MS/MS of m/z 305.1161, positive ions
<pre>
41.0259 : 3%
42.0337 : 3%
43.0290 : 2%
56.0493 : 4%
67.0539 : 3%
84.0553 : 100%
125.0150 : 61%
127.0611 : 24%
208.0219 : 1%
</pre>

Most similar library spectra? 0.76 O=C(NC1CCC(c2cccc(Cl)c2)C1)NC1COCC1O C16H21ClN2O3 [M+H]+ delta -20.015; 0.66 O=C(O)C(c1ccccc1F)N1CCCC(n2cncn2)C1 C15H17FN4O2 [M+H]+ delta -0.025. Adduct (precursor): [M+H]+. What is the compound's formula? C15H17ClN4O. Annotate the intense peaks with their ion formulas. 127.0611 C4H7N4O+; 125.0150 C7H6Cl+; 84.0553 C3H6N3+. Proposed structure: Clc1ccc(C(NC(=O)c2cnnn2C)C2CCC2)cc1. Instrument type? Orbitrap ID-X. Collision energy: NCE 60%.
